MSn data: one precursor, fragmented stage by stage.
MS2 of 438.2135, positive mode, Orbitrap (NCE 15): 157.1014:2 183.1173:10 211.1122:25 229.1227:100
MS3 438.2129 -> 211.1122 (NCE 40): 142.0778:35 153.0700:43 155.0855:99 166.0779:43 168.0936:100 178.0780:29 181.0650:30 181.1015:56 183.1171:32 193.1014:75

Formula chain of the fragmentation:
C22H32NO8+ -(C7H17NO7)-> C15H15O+
1. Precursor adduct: [M+NH4]+
2. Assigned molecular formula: C22H28O8
3. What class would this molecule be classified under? Lipids and lipid-like molecules > Prenol lipids
4. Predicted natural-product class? Terpenoids; Sesquiterpenoids; Germacrane sesquiterpenoids
5. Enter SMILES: C=C1C(=O)OC2C=C(C)C(OC(C)=O)CC=C(C)CC(OC(=O)C(=CCO)CO)C12
6. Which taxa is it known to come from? Schkuhria pinnata, Eupatorium cannabinum, Eupatorium glehnii, among others
